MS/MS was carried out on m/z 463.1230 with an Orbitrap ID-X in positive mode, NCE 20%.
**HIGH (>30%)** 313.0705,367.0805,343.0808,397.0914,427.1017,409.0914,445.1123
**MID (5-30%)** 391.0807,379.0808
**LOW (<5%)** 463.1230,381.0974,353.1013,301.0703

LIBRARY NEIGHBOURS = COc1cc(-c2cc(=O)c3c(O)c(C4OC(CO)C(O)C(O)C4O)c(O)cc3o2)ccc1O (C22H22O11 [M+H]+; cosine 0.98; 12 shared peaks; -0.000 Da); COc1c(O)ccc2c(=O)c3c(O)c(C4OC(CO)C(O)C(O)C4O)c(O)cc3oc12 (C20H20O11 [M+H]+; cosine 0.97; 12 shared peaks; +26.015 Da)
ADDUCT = [M+H]+
CANDIDATE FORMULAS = C22H21F2N2O5P (+0.2 ppm), C22H22O11 (-1.1 ppm), C12H26ClF3N4O7S (-1.2 ppm); 186 CHNOPSFCl formulas within 5 ppm
FORMULA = C22H22O11
FRAGMENTS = 445.1123 C22H21O10+; 427.1017 C22H19O9+; 409.0914 C22H17O8+; 397.0914 C21H17O8+; 391.0807 C22H15O7+; 367.0805 C20H15O7+; 343.0808 C18H15O7+; 313.0705 C17H13O6+
NEUTRAL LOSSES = H2O (water) to 445.1123; H4O2 (two waters) to 427.1017
CLASS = Flavonoids
NP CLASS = Shikimates and Phenylpropanoids > Flavonoids
SMILES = COc1cc2oc(-c3ccc(O)c(O)c3)cc(=O)c2c(O)c1C1OC(CO)C(O)C(O)C1O
NAME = Swertiajaponin
REPORTED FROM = Swertia japonica, Swertia leducii, Knautia montana, Cephalaria leucantha and 3 more
